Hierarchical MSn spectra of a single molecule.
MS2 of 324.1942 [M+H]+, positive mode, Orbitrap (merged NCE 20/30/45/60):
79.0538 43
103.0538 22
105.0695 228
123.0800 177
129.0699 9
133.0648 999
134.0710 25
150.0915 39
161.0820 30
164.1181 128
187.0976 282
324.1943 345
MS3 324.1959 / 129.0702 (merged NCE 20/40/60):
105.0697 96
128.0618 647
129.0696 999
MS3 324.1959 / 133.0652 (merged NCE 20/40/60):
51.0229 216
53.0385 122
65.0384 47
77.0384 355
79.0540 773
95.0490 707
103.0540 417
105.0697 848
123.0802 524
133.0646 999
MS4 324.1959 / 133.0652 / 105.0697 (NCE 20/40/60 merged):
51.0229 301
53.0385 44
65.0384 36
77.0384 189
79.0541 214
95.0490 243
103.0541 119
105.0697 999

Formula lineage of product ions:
C21H26NO2+, minus C11H17NO2 gives C10H9+
C21H26NO2+, minus C12H17NO gives C9H9O+, minus CO gives C8H9+
- Best-fit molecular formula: C21H25NO2
- Candidate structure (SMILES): Cc1cc(C)cc(C(=O)NCC2(c3ccccc3)CCOCC2)c1
